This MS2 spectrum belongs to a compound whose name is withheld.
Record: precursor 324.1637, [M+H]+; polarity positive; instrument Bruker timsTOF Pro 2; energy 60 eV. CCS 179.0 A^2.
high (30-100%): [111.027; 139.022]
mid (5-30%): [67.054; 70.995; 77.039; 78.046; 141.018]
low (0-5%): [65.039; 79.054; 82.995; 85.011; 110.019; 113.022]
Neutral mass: 323.1555. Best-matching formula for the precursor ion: C17H26NO3S+. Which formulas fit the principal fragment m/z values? 139.022 C7H7OS+, 111.027 C6H7S+, 77.039 C6H5+. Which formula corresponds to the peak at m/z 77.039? C6H5+. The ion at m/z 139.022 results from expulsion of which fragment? C10H19NO2. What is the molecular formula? C17H25NO3S. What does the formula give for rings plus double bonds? 6. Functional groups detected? amide; alcohol; piperidine; thiophene. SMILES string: CCOC1CC(O)C12CCN(C(=O)c1cc(C)sc1C)CC2.
